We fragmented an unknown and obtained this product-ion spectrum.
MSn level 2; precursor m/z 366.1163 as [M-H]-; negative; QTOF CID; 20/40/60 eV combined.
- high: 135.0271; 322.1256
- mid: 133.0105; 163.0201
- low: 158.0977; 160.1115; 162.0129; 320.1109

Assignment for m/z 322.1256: C20H20NOS-
Neutral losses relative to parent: CO2 (carbon dioxide) to 322.1256
What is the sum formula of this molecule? C21H21NO3S
Groups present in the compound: carboxylic acid, amide, thioether, benzene ring, piperidine
Suggested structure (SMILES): O=C(C1CSc2ccccc21)N1CCC(C(=O)O)(c2ccccc2)CC1
